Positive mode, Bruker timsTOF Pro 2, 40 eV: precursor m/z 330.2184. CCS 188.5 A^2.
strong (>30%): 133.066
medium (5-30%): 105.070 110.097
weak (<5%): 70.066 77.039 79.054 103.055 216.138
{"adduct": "[M+H]+", "neutral_mass": "329.2103", "fragments": "133.066 C9H9O+; 110.097 C7H12N+; 105.070 C8H9+", "formula": "C19H27N3O2", "rdbe": "8", "groups": "amide; tertiary amine; benzene ring; piperidine; pyrrolidine", "smiles": "CCc1ccc(C(=O)N2CCC(N3CCCC3C(N)=O)CC2)cc1"}
